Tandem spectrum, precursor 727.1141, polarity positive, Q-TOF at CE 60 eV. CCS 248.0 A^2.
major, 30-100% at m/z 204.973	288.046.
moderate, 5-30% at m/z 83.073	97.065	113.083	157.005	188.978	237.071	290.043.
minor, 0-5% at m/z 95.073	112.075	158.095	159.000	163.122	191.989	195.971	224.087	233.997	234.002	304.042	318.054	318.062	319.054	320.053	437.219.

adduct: [2M+H]+
formula: C14H18ClNO6S
smiles: COc1cc(Cl)ccc1S(=O)(=O)NCC1(C(=O)O)CCOCC1
name: 4-[(4-chloro-2-methoxybenzenesulfonamido)methyl]oxane-4-carboxylic acid
